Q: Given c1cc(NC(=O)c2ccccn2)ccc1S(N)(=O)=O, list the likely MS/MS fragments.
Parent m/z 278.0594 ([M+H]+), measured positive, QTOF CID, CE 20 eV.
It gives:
>30%: [78.034,106.029,156.012,260.049,278.060]
5-30%: [92.050,107.061,108.045,124.040,155.028,197.072,261.033]
Ion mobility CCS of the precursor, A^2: 169.2
